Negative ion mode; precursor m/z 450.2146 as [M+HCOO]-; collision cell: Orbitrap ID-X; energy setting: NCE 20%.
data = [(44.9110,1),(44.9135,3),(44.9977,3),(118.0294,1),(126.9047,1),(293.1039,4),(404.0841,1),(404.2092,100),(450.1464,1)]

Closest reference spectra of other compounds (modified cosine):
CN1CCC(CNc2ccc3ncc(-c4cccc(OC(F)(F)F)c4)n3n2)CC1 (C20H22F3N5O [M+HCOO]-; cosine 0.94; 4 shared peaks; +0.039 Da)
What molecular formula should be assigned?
C23H27N5O2
Formula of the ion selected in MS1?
C24H28N5O4-
Best-matching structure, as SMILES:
Cc1cc(C(=O)NC2CC3(CCN(C)CC3)Oc3ccccc32)c2c(C)[nH]nc2n1
